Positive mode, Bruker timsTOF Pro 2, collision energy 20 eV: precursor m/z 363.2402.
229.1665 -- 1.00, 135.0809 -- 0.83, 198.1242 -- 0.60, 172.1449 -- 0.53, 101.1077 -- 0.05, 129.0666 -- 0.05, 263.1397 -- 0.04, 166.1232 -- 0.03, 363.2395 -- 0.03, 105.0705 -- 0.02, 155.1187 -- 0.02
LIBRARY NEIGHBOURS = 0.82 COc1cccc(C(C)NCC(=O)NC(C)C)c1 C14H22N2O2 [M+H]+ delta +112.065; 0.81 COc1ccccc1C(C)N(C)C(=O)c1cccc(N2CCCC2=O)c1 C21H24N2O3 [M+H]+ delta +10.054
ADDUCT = [M+H]+
FORMULA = C19H30N4O3
FRAGMENTS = 263.1397 C14H19N2O3+; 229.1665 C10H21N4O2+; 198.1242 C9H16N3O2+; 172.1449 C8H18N3O+; 166.1232 C10H16NO+; 135.0809 C9H11O+; 129.0666 C5H9N2O2+; 101.1077 C5H13N2+
SMILES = C(=O)(NCCC(=O)N1CCN(C)CC1)N(C)C(C)c1ccccc1OC
